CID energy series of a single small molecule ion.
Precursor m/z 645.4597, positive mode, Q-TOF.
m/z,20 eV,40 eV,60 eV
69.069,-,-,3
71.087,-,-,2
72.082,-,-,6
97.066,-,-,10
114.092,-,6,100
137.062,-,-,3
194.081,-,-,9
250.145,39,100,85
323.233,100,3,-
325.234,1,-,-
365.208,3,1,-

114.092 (C6H12NO+) becomes the base peak at high energy, while 323.233 (C18H31N2O3+) holds that role at low energy.
Q: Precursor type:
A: [2M+H]+
Q: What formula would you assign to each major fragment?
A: 323.233 C18H31N2O3+; 250.145 C14H20NO3+; 114.092 C6H12NO+
Q: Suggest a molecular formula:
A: C18H30N2O3
Q: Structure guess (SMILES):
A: COc1cc(CNC(C)(C)C)ccc1OCC(=O)NC(C)(C)C
